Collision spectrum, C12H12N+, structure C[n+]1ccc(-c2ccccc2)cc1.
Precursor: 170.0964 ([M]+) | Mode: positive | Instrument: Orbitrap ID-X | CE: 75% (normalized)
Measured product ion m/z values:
#1 42.0339 4
#2 65.0386 17
#3 91.0543 5
#4 92.0496 6 = C6H6N+
#5 102.0465 6
#6 103.0543 10
#7 115.0544 20
#8 126.0466 4
#9 127.0544 18
#10 128.0622 100
#11 140.0498 7
#12 141.0701 5
#13 154.0654 36 = C11H8N+
#14 155.0734 11 = C11H9N+
#15 168.0813 7
#16 169.0891 7 = C12H11N+
#17 170.0969 19 = C12H12N+
